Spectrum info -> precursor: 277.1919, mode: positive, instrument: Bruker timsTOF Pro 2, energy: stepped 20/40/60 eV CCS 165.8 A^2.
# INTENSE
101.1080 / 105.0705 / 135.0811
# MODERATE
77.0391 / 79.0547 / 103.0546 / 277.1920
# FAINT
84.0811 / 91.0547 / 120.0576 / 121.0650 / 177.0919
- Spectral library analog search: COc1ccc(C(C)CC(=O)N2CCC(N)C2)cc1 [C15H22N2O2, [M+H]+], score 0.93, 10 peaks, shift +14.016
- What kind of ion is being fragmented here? [M+H]+
- Possible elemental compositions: C16H24N2O2 (+3.1 ppm), C15H29ClO2 (-3.6 ppm), C13H28N2O2S (-9.1 ppm); 8 CHNOPSFCl formulas within 10 ppm
- Formula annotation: C16H24N2O2
- Formula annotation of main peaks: 135.0811 C9H11O+, 105.0705 C8H9+, 101.1080 C5H13N2+
- 2D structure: COc1ccccc1C(C)CC(=O)N1CCNCC1C
